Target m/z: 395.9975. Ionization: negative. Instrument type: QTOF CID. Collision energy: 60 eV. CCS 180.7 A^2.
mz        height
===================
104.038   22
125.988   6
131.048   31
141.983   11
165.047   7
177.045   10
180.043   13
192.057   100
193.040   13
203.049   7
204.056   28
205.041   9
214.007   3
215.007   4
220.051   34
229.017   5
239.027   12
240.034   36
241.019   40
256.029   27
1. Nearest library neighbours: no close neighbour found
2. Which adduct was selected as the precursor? [M-H]-
3. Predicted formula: C14H12ClN5O3S2
4. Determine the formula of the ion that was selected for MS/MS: C14H11ClN5O3S2-
5. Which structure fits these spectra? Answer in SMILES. CSc1nnnn1-c1cccc(NS(=O)(=O)c2cccc(Cl)c2O)c1
